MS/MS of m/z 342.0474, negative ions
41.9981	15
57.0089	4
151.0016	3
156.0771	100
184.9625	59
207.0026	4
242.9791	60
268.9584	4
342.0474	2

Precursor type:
[M-H]-
MolecularFormula:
C14H15ClFN3O2S
Count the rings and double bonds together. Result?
8
What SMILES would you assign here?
CCCCNC(=O)NNC(=O)c1sc2cc(F)ccc2c1Cl
Which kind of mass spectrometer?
Orbitrap ID-X
Which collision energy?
NCE 30
